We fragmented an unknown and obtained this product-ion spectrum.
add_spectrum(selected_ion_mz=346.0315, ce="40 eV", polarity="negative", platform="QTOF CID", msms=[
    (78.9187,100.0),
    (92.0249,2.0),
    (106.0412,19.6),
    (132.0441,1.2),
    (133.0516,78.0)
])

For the [M-H]- case the neutral comes to 346.0315 + 1.0073 = 347.0388 Da.
Allowing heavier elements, C14H14BrN5O fits at +1.7 ppm (RDBE 10).
The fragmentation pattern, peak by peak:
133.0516 C6H5N4-, loss of C8H8BrNO
78.9187 Br-, loss of C14H13N5O; bromide
Bond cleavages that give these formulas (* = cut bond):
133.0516 *c1ccc2nnc(C)n2n1
The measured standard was N-[(5-bromo-2-methoxyphenyl)methyl]-3-methyl-[1,2,4]triazolo[4,3-b]pyridazin-6-amine (C14H14BrN5O), SMILES COc1ccc(Br)cc1CNc1ccc2nnc(C)n2n1.
